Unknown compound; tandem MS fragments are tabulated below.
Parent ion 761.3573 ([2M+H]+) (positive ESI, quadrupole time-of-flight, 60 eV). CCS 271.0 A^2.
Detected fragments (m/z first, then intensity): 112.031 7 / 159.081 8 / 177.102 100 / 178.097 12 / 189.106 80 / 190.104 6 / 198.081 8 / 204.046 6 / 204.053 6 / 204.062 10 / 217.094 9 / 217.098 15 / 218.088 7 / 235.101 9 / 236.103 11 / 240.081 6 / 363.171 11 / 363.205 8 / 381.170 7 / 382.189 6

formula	C22H24N2O4
smiles	CC1(C)Cc2cccc(OCC(=O)Nc3cccc(N4CCCC4=O)c3)c2O1
